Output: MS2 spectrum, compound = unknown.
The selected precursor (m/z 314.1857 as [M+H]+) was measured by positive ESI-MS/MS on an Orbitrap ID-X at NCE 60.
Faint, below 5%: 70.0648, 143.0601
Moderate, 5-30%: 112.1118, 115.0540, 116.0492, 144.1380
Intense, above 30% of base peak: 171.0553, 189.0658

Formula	C18H23N3O2
Smiles	COCCC1CCN(C(=O)c2cc(-c3ccccc3)n[nH]2)CC1
Name	4-(2-METHOXYETHYL)-1-(3-PHENYL-1H-PYRAZOLE-5-CARBONYL)PIPERIDINE
